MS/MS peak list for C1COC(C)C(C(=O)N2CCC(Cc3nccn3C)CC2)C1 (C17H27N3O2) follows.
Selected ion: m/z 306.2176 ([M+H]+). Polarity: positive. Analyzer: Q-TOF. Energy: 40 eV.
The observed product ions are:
strong (>30%): 206.129 180.150 163.124
medium (5-30%): 99.081 96.069 95.061
weak (<5%): 306.218 178.135 135.092 109.076 81.071
